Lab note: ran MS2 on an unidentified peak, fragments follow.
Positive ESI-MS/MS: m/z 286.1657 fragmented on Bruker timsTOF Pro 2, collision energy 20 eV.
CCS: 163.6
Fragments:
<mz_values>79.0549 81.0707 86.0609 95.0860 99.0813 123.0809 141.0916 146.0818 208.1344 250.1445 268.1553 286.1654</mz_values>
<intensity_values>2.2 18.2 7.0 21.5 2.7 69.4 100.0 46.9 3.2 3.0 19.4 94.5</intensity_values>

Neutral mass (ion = [M+H]+): 286.1657 - 1.0073 = 285.1584 Da.
Considering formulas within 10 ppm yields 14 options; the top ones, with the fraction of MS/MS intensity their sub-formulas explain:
C15H19N5O -1.9 ppm, 32%
C14H23NO5 +2.8 ppm, 89%
C12H20FN5O2 -5.9 ppm, 67%
C13H24N3O2P -7.7 ppm, 67%
C14H24ClN3O -8.3 ppm, 33%
The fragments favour C14H23NO5 (+2.8 ppm; RDBE 4).
Consistent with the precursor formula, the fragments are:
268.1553 C14H22NO4+, loss of water (H2O)
146.0818 C6H12NO3+, loss of C8H12O2
141.0916 C8H13O2+, loss of C6H11NO3
123.0809 C8H11O+, loss of C6H13NO4
95.0860 C7H11+, loss of C7H13NO5
86.0609 C4H8NO+, loss of C10H16O4
81.0707 C6H9+, loss of C8H15NO5
Answer: 2-{4-[3-(5-methyloxolan-2-yl)propanoyl]morpholin-3-yl}acetic acid; C14H23NO5; CC1CCC(CCC(=O)N2CCOCC2CC(=O)O)O1
